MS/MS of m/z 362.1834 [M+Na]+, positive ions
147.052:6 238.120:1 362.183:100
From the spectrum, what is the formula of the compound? C20H25N3O2
Which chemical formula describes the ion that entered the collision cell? C20H25N3NaO2+
MS2 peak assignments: 147.052 C6H8N2NaO+
Determine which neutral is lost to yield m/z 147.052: C14H17NO
Which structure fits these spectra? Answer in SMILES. Cc1cc(C)nc(OC2CCCN(C(=O)CCc3ccccc3)C2)n1
MS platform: Orbitrap ID-X
Which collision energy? NCE 20%
